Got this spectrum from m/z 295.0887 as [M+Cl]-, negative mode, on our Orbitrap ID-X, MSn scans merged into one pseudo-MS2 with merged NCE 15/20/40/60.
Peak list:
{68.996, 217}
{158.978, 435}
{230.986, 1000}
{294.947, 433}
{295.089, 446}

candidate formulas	C11H20N2O3S (-0.6 ppm), C11H17F5O (-2.5 ppm), C12H13FN6 (+2.8 ppm), C19H16O (-3.1 ppm); 8 CHNOPSFCl formulas within 5 ppm
formula	C11H20N2O3S
rdbe	3
smiles	CS(=O)(=O)CC1CCCN(C(=O)NC2CC2)C1
